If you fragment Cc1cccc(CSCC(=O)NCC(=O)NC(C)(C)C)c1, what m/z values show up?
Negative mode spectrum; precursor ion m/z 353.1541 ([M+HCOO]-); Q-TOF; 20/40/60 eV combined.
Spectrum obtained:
**BIG PEAKS [above 30% of base peak]** 129.103 / 171.114 / 307.149
**MID-SIZE PEAKS [5-30%]** 202.078
**SMALL PEAKS [below 5%]** 130.111 / 159.067 / 273.162 / 273.166
